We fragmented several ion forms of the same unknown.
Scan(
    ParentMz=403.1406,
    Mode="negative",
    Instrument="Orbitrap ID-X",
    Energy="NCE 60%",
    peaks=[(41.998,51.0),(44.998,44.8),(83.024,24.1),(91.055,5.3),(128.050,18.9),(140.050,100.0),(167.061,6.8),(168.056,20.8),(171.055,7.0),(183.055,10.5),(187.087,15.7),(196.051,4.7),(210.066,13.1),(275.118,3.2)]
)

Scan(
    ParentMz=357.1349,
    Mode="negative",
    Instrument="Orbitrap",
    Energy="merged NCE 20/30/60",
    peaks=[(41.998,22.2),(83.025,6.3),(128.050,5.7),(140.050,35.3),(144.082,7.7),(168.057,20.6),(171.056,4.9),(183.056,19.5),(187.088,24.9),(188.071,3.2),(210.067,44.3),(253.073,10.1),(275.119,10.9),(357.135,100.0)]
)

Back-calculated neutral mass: 358.1424 from 403.1406 as [M+HCOO]-; 358.1422 from 357.1349 as [M-H]-.
FORMULA	C21H18N4O2
FRAGMENTS	from the [M+HCOO]- precursor, 210.066 C12H8N3O-, 168.056 C10H6N3-, 128.050 C9H6N-, 83.024 C3H3N2O-, 41.998 CNO-
SMILES	O=C(Cc1nnc(-c2ccc3ncccc3c2)o1)NCCc1ccccc1
